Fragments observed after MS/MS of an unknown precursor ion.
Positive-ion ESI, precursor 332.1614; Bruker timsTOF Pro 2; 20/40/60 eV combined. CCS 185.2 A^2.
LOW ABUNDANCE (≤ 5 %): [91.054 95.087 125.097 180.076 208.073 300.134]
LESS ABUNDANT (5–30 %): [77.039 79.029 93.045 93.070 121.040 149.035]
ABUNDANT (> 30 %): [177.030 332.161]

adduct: [M+H]+
neutral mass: 331.1532
precursor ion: C17H22N3O4+
formula: C17H21N3O4
smiles: COC1CC(N(C)C(=O)c2cnc3c(c2)NC(=O)CO3)C12CCC2
